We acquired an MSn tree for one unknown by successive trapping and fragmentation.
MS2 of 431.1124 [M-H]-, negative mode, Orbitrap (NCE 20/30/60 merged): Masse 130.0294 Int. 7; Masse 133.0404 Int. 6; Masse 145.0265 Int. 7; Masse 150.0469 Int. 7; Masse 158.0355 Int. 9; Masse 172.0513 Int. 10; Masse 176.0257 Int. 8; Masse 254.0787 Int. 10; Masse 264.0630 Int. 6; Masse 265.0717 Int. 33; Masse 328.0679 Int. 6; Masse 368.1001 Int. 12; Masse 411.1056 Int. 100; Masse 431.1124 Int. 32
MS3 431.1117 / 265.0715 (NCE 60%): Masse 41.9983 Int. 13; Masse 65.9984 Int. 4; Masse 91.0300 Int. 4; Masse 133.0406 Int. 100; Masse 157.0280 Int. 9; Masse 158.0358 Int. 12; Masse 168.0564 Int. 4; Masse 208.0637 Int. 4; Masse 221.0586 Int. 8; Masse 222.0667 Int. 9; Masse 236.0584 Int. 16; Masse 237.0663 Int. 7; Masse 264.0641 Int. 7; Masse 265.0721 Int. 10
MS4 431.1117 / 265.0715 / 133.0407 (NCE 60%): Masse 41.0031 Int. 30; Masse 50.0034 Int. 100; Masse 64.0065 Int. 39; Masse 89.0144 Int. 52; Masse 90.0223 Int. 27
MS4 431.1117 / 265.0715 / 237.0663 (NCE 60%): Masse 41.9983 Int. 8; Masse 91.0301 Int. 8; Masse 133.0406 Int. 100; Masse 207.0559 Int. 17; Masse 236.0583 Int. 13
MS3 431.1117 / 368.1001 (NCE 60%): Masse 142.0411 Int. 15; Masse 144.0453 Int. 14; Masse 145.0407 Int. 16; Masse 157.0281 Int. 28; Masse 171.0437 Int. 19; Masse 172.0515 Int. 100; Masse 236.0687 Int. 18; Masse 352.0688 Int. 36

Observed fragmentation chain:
C21H15F4N4O2-, minus CH2FNO gives C20H13F3N3O-
Q: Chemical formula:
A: C21H16F4N4O2
Q: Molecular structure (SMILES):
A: CC1=C(C(=O)Nc2cc3cn[nH]c3cc2F)C(c2ccc(C(F)(F)F)cc2)CC(=O)N1
